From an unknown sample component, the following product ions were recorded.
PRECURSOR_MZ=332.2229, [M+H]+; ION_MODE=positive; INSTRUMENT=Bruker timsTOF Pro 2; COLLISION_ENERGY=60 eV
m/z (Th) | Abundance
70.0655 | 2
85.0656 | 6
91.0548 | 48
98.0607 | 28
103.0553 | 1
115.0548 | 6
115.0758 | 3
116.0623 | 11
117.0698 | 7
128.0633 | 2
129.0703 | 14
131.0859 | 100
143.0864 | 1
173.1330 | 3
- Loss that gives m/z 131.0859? C10H19NO3
- Molecular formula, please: C20H29NO3
- Sum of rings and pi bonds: 7
- Functional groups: amide; methoxy; benzene ring
- Annotated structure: COC1(C(=O)NC2CCCc3ccc(C(C)C)cc32)CCOCC1
